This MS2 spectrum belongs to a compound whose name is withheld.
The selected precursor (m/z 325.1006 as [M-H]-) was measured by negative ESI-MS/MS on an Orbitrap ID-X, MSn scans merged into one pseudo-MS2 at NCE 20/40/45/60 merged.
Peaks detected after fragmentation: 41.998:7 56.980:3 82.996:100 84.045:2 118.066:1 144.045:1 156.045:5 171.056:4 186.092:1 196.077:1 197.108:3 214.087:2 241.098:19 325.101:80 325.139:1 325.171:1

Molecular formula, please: C18H18N2O2S. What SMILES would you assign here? c1(NC(=O)c2cccs2)ccc2c(c1)CN(C(=O)C1CC1)CC2.
